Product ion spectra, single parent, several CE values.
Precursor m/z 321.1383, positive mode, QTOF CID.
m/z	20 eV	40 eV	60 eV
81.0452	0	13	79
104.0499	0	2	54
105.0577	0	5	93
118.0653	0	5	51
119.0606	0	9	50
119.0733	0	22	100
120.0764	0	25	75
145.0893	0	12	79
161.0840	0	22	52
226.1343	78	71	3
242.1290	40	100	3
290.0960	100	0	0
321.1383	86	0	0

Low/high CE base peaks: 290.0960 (C14H16N3O2S+) / 119.0733 (C8H9N+).
What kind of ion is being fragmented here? [M+H]+. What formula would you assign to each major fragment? 290.0960 C14H16N3O2S+, 226.1343 C14H16N3+, 145.0893 C10H11N+, 119.0733 C8H9N+, 119.0606 C7H7N2+, 118.0653 C8H8N+, 105.0577 C7H7N+, 104.0499 C7H6N+. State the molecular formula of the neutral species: C15H20N4O2S. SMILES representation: CNS(=O)(=O)c1ccc(N2CCCC(c3ccn[nH]3)C2)cc1.
